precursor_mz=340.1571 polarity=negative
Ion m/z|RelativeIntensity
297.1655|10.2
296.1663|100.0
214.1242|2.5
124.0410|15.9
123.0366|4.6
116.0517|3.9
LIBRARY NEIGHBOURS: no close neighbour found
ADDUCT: [M-H]-
CANDIDATE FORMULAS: C20H23NO4 (+4.9 ppm), C15H24ClN5O2 (+7.4 ppm), C14H28FNO5S (-8.3 ppm), C13H20FN7O3 (+9.4 ppm); 40 CHNOPSFCl formulas within 10 ppm
FORMULA: C20H23NO4
FRAGMENTS: 296.1663 C19H22NO2-; 124.0410 C6H6NO2-; 116.0517 C8H6N-
NEUTRAL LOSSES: CO2 (carbon dioxide) to 296.1663
SMILES: CC(C)C1CCc2ccccc2C1NC(=O)c1ccoc1CC(=O)O
INSTRUMENT: Bruker timsTOF Pro 2
COLLISION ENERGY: 20/40 eV combined
